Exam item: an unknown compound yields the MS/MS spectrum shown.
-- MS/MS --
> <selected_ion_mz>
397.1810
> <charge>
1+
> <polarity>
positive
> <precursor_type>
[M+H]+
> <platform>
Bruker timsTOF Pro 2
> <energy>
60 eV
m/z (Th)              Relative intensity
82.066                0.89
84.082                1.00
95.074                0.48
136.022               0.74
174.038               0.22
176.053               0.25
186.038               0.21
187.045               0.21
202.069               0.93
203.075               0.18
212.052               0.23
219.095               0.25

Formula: C20H24N6OS
Smiles: O=C(c1cn(C2CCNCC2)nn1)N1CCC(c2nc3ccccc3s2)CC1
